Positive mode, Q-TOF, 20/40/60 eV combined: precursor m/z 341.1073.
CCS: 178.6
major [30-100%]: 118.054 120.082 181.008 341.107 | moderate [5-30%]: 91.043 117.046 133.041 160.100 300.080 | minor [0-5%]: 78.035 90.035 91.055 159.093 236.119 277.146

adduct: [M+H]+
neutral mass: 340.0994
formula: C17H16N4O2S
groups: aniline nitrogen; nitrile; sulfonamide; benzene ring; pyridine
smiles: Cc1cccc(N(CCC#N)S(=O)(=O)c2c[nH]c3ncccc23)c1
name: N-(2-cyanoethyl)-N-(3-methylphenyl)-1H-pyrrolo[2,3-b]pyridine-3-sulfonamide
